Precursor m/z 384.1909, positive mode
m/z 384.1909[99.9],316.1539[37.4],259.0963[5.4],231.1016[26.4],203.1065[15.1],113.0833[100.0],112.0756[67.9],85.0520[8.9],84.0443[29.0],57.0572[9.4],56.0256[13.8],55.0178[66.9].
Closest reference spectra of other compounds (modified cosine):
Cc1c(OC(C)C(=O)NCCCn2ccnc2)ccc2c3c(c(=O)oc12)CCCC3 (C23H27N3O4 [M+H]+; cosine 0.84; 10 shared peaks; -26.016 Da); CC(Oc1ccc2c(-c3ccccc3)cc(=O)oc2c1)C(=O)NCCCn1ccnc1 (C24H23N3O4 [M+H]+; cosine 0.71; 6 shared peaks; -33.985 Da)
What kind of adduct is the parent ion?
[M+H]+
Determine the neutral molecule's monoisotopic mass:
383.1845
Formula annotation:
C21H25N3O4
Precursor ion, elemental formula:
C21H26N3O4+
Can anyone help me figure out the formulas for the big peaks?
316.1539 C18H22NO4+; 231.1016 C14H15O3+; 203.1065 C13H15O2+; 113.0833 C6H11NO+; 112.0756 C6H10NO+; 84.0443 C4H6NO+; 56.0256 C3H4O+; 55.0178 C3H3O+
Please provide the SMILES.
CCCc1cc(=O)oc2cc(OC(C)C(=O)NCCCn3ccnc3)ccc12
Which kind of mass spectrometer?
Orbitrap ID-X, MSn scans merged into one pseudo-MS2
CE:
NCE 20/40/45/60 merged
